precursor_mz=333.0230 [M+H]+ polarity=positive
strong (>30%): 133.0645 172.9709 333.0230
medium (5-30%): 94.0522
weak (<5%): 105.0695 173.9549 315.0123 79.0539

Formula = C15H13BrN2O2
Smiles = O=C(Cc1ccc2c(c1)CCO2)Nc1ccc(Br)cn1
Instrument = Orbitrap ID-X
Collision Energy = merged NCE 20/30/60
